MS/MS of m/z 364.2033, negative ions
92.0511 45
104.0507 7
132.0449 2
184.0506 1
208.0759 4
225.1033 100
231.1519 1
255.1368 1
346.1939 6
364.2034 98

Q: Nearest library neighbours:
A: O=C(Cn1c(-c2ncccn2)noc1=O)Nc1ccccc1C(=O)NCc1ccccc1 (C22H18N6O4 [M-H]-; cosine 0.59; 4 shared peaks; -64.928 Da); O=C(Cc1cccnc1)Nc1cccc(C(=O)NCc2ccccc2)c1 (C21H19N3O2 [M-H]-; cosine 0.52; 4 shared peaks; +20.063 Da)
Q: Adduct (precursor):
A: [M-H]-
Q: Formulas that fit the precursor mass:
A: C22H27N3O2 (+0.7 ppm), C14H32ClN7S (-6.2 ppm), C19H28F5N (-9.9 ppm); 33 CHNOPSFCl formulas within 10 ppm
Q: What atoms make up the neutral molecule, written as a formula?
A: C22H27N3O2
Q: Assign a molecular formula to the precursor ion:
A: C22H26N3O2-
Q: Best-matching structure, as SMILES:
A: O=C(CN1CCCCCC1)Nc1ccccc1C(=O)NCc1ccccc1
Q: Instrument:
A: Bruker timsTOF Pro 2
Q: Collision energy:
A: 20/40/60 eV combined
Q: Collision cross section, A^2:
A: 194.1
